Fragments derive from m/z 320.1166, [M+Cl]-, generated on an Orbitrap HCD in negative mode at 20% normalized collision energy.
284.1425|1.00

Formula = C16H19N3O2
Smiles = c1ccc(C(C)NC(=O)Nc2ccc(=O)n(CC)c2)cc1
Name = 3-(1-ethyl-6-oxo-1,6-dihydropyridin-3-yl)-1-[(1S)-1-phenylethyl]urea
